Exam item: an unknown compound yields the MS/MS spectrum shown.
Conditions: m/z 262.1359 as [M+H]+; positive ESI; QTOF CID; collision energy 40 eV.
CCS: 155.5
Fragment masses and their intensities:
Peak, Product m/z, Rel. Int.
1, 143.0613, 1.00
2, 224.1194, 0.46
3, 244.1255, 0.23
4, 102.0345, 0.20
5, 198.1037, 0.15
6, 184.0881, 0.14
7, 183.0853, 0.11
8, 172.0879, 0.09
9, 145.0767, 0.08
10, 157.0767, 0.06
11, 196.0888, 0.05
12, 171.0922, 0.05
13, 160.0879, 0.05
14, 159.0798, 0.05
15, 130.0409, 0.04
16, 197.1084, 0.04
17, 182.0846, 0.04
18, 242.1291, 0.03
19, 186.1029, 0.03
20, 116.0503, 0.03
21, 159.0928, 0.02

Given [M+H]+, one obtains M = 262.1359 - 1.0073 = 261.1286 Da.
Formula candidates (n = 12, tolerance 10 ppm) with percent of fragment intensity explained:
C16H20ClN +0.8 ppm, 88%
C12H21FNO2P -2.9 ppm, 95%
C14H16FN3O +3.4 ppm, 96%
C17H15N3 +7.8 ppm, 88%
Coverage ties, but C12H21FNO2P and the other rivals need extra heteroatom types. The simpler C14H16FN3O is right (+3.4 ppm; RDBE 8).
Going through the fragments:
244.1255 C14H15FN3+, loss of water (H2O)
242.1291 C14H16N3O+, loss of hydrogen fluoride (FH)
186.1029 C11H12N3+, loss of C3H5FO
102.0345 C4H5FNO+, loss of C10H12N2
ID: c1ccc2nc(N3CC(F)CC3CO)c(C)nc2c1  FORMULA: C14H16FN3O
